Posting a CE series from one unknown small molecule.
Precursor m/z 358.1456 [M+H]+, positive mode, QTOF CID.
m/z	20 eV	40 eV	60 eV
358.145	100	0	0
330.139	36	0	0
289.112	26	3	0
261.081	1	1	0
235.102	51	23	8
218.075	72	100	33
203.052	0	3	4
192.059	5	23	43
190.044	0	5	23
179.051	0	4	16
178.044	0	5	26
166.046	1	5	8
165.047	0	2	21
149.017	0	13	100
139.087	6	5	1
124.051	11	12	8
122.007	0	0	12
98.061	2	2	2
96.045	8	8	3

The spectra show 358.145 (C16H20N7OS+) as the strongest signal at low energy, with 149.017 (C7H5N2S+) taking its place at high energy.
- Molecular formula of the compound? C16H19N7OS
- Molecular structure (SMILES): Cc1cc2c(N3CCN(C(=O)Cc4cnnn4C)CC3)ncnc2s1
